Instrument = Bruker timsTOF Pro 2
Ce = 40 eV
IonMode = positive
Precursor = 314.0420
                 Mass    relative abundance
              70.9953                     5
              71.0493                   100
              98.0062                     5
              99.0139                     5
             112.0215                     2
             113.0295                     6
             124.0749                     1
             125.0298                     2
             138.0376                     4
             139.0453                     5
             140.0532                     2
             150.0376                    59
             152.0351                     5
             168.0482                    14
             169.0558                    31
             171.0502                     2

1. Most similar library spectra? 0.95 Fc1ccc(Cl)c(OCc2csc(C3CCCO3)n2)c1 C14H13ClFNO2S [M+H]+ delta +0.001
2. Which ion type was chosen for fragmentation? [M+H]+
3. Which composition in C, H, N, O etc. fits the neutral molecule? C14H13ClFNO2S
4. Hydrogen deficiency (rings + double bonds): 8
5. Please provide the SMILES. Fc1c(Cl)cccc1OCc1csc(C2CCCO2)n1
6. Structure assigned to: 4-[(3-chloro-2-fluorophenoxy)methyl]-2-(oxolan-2-yl)-1,3-thiazole
